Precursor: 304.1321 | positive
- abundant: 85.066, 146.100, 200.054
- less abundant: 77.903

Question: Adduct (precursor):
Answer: [M+Na]+
Question: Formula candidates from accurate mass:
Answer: C15H20FNO3 (+0.6 ppm), C13H22F3NS (+1.3 ppm), C8H17F2N7O2 (+6.0 ppm); 17 CHNOPSFCl formulas within 10 ppm
Question: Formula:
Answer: C15H20FNO3
Question: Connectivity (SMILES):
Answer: C(NC(=O)C1CCCOC1C)c1ccc(OC)c(F)c1
Question: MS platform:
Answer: Bruker timsTOF Pro 2
Question: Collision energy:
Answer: 40 eV
Question: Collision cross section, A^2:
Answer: 177.6
